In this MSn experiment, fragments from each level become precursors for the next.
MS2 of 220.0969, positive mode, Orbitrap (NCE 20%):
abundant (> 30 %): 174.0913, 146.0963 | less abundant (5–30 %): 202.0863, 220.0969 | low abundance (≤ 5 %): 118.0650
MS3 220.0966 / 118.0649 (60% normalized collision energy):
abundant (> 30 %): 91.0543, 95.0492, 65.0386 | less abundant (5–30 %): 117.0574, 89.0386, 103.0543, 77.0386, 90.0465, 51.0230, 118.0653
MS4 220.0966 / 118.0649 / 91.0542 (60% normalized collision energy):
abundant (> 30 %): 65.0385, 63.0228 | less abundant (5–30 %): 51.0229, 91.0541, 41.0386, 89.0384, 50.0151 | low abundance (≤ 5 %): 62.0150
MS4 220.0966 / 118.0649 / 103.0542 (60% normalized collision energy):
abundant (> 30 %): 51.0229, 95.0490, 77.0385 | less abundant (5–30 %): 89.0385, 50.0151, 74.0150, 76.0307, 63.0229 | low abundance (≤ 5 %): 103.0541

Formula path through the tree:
C12H14NO3+, minus C4H6O3 gives C8H8N+, minus CHN gives C7H7+
C12H14NO3+, minus C4H6O3 gives C8H8N+, minus HN gives C8H7+
adduct	[M+H]+
formula	C12H13NO3
smiles	C1CC(=O)N(CC(=O)O)c2ccccc2C1
